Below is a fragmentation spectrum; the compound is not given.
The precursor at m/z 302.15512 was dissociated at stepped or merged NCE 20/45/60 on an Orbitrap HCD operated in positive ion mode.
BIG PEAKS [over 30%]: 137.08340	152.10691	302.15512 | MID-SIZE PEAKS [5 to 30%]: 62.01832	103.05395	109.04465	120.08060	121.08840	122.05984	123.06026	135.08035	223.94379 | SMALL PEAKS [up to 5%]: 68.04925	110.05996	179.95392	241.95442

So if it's [M+H]+, the molecule itself is 302.15512 - 1.0073 = 301.1478 Da.
Mass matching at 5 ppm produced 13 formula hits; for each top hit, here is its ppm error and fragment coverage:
C18H20FNO2 +0.1 ppm, 90%
C8H18F3N7O2 +1.4 ppm, 57%
C13H21ClFN5 +3.0 ppm, 62%
C15H21F2NO3 -3.7 ppm, 90%
C21H19NO +3.9 ppm, 76%
No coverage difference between C18H20FNO2 and C15H21F2NO3 was observed; formula = C18H20FNO2 (+0.1 ppm, RDBE 9).
MS2 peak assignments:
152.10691 C9H14NO+, loss of C9H7FO
137.08340 C8H11NO+, loss of C10H10FO
135.08035 C9H11O+, loss of C9H10FNO
123.06026 C8H8F+, loss of C10H13NO2
121.08840 C8H11N+, loss of C10H10FO2
120.08060 C8H10N+, loss of C10H11FO2
109.04465 C7H6F+, loss of C11H15NO2; fluorobenzyl
103.05395 C8H7+, loss of C10H14FNO2
Which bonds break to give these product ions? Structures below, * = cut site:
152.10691 *Nc1cc(C)c(OC)c(C)c1
135.08035 *c1cc(C)c(OC)c(C)c1
123.06026 *CCc1ccccc1F
121.08840 *Nc1cc(C)c(*)c(C)c1
Identified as COc1c(C)cc(NC(=O)CCc2ccccc2F)cc1C (molecular formula C18H20FNO2).
Alternative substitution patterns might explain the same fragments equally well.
